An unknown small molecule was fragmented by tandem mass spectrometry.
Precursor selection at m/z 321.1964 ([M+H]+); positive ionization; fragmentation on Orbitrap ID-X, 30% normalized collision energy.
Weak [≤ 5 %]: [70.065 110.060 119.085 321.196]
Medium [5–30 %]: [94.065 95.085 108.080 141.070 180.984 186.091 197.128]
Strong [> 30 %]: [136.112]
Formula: C21H24N2O
Inferred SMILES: C1CC2CC1C(C(C)=NNC(=O)Cc1cccc3ccccc13)C2
